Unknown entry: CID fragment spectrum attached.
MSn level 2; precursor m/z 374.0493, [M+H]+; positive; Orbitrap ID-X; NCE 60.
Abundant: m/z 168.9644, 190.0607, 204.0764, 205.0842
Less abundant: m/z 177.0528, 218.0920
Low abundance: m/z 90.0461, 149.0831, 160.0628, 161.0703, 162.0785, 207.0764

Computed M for [M+H]+: 374.0493 - 1.0073 = 373.0420
Elemental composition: C17H16BrN3O2, -1.5 ppm, RDBE 11.
Subformula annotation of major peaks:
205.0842 C10H11N3O2+, loss of C7H6Br
204.0764 C10H10N3O2+, loss of C7H7Br
190.0607 C9H8N3O2+, loss of C8H9Br
177.0528 C8H7N3O2+, loss of C9H10Br
168.9644 C7H6Br+, loss of C10H11N3O2
Structural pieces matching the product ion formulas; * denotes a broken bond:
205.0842 *c1c(=O)[nH]n2c(=O)c3c([nH]c12)CCCC3
204.0764 *c1c(=O)[nH]n2c(=O)c3c([nH]c12)CCCC3
168.9644 *Cc1cccc(Br)c1
It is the C17H16BrN3O2 compound drawn as c1c(Br)cccc1Cc1c(=O)[nH]n2c(=O)c3c([nH]c12)CCCC3.
